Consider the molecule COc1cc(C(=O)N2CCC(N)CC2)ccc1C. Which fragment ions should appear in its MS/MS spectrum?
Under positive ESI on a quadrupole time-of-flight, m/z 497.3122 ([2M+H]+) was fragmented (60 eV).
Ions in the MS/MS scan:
strong (>30%): 149.060 [C9H9O2+]
medium (5-30%): 121.065 [C8H9O+] 93.071 [C7H9+]
